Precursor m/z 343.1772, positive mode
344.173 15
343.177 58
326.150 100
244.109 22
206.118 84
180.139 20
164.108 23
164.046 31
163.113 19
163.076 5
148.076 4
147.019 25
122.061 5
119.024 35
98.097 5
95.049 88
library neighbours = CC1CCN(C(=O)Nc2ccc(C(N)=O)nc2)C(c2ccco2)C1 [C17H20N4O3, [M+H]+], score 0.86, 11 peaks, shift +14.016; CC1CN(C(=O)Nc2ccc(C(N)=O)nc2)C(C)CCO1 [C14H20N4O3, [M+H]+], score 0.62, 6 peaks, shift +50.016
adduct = [M+H]+
formula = C18H22N4O3
fragments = 326.150 C18H20N3O3+, 206.118 C12H16NO2+, 95.049 C6H7O+
neutral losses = H3N (ammonia) to 326.150
rdbe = 10
groups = amide; urea; pyridine; piperidine; furan
smiles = Cc1ccc(C2CC(C)CCN2C(=O)Nc2ccc(C(N)=O)nc2)o1
name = 5-{[4-methyl-2-(5-methylfuran-2-yl)piperidine-1-carbonyl]amino}pyridine-2-carboxamide
instrument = Bruker timsTOF Pro 2
collision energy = stepped 20/40/60 eV
ccs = 188.4
